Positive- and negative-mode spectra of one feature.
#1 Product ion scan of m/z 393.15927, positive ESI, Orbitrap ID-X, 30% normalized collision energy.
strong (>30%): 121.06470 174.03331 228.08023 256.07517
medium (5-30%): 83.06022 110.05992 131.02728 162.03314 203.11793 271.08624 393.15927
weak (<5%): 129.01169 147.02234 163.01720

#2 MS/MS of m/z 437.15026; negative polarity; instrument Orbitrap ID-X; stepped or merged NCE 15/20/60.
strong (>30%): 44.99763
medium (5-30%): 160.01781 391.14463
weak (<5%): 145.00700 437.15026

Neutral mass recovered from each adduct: 392.1520 from 393.15927 as [M+H]+, 392.1521 from 437.15026 as [M+HCOO]-.
formula	C18H24N4O4S
fragments	from the [M+HCOO]- precursor, 391.14463 C18H23N4O4S-
smiles	COc1cccc(CNC(=O)C2CCN(S(=O)(=O)c3cn(C)cn3)CC2)c1
name	N-[(3-METHOXYPHENYL)METHYL]-1-[(1-METHYL-1H-IMIDAZOL-4-YL)SULFONYL]PIPERIDINE-4-CARBOXAMIDE
